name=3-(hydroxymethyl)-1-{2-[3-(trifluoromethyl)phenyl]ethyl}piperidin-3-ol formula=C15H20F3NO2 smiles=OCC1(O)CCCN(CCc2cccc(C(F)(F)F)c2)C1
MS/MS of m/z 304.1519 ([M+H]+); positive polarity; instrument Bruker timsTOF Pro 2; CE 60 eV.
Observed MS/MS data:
133.0454  1.00 / 153.0516  0.27 [C9H7F2+] / 96.0813  0.18 [C6H10N+] / 173.0578  0.05 [C9H8F3+] / 127.0363  0.04
